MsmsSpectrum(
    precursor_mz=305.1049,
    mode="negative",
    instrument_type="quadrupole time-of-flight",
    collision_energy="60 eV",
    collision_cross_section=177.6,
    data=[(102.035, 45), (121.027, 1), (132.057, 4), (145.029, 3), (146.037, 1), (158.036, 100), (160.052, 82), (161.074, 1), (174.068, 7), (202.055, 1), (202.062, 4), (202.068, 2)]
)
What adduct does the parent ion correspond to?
[M-H]-
Neutral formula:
C17H14N4O2
Canonical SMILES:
c1(NC(=O)c2cccc(C#N)c2)[nH]nc(-c2ccc(C)o2)c1C
